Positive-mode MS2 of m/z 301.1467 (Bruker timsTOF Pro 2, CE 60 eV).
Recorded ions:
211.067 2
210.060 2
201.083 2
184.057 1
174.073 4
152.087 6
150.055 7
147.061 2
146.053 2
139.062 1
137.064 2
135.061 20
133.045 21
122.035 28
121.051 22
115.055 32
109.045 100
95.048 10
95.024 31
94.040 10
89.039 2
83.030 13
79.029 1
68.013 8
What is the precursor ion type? [M+H]+. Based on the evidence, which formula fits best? C16H17FN4O. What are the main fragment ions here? 133.045 C9H6F+, 122.035 C5H4N3O+, 121.051 C5H5N4+, 115.055 C9H7+, 109.045 C7H6F+. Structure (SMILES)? Nc1ncncc1C(=O)NCC1(c2ccc(F)cc2)CCC1.
